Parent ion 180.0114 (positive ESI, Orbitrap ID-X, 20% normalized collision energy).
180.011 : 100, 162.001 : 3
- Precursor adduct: [M+H]+
- Empirical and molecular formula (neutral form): C8H5NO2S
- Groups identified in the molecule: carboxylic acid; pyridine; thiophene
- Best-matching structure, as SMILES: O=C(O)c1csc2cccnc12
